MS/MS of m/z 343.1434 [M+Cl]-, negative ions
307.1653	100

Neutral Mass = 308.1736
Candidate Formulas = C16H30ClFS (-0.3 ppm), C9H24N8O2S (-1.0 ppm), C16H24N2O4 (+1.3 ppm), C15H29ClO4 (-4.7 ppm); 12 CHNOPSFCl formulas within 5 ppm
Formula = C16H24N2O4
Fragments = 307.1653 C16H23N2O4-
Class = Peptidomimetics / Hybrid peptides
Np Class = Amino acids and Peptides; Small peptides; Dipeptides
Smiles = c1cccc(CC(N)C(O)C(=O)NC(CC(C)C)C(=O)O)c1
Name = Bestatin
Instrument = Orbitrap ID-X
Collision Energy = 15% (normalized)
